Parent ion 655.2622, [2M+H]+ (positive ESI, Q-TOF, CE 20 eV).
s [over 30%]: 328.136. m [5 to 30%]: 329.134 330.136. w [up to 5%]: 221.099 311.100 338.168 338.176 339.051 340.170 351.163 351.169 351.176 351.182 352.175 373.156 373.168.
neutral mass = 327.1271
formula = C19H18FNO3
precursor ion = C38H37F2N2O6+
rdbe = 11
